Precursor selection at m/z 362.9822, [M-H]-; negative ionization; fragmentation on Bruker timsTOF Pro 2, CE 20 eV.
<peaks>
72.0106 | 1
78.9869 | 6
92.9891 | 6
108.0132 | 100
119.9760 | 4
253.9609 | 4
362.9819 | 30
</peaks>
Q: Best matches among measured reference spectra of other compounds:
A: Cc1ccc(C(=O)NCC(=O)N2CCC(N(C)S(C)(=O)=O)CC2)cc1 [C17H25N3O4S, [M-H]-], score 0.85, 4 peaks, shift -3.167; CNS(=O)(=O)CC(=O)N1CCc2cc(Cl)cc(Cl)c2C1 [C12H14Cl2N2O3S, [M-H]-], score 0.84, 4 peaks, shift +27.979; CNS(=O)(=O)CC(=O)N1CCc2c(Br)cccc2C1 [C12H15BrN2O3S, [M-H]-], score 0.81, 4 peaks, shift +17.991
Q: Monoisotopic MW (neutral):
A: 363.9893
Q: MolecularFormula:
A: C12H14BrFN2O3S
Q: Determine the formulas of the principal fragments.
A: 253.9609 C10H6BrFNO-; 119.9760 C2H2NO3S-; 108.0132 C2H6NO2S-; 92.9891 CH3NO2S-; 78.9869 CH3O2S-
Q: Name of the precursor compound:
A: N-[(1R,2S)-2-(4-bromo-3-fluorophenyl)cyclopropyl]-2-(methylsulfamoyl)acetamide
Q: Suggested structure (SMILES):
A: O=S(=O)(CC(=O)NC1CC1c1ccc(Br)c(F)c1)NC
